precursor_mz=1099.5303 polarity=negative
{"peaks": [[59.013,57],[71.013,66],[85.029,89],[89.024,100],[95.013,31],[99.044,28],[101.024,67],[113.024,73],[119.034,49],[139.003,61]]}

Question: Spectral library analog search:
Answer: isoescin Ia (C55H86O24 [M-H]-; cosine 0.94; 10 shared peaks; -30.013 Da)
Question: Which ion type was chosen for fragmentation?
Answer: [M-H]-
Question: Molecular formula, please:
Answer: C54H84O23
Question: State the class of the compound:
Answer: Organic oxygen compounds > Organooxygen compounds
Question: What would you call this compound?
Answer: Sodium aescinate
Question: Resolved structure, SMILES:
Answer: CC(=O)OC(C)C(C)C(=O)OCC12C3CC4(C)C(=CCC5C6(C)CCC(OC7OC(C(=O)O)C(OC8OC(CO)C(O)C(O)C8O)C(O)C7OC7OCC(O)C(O)C7O)C(C)(CO)C6CCC54C)C1CC(C)(C)C(O3)C2O
Question: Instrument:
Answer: Orbitrap ID-X
Question: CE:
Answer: 30% (normalized)
